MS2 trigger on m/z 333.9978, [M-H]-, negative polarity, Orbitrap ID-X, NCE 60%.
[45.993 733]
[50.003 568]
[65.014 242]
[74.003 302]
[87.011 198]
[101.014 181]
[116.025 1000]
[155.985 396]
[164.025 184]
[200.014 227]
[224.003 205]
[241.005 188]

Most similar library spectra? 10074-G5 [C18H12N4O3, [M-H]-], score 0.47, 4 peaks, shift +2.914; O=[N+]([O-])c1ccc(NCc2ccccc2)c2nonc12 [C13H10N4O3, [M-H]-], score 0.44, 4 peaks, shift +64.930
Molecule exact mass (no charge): 335.0057
Suggest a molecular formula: C12H6ClN5O5
What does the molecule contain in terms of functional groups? aniline nitrogen, nitro, benzene ring, aryl chloride
Library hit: HIF-2alpha-IN-3
What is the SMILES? N(c1ccc(Cl)c([N+](=O)[O-])c1)c1ccc2nonc2c1[N+](=O)[O-]
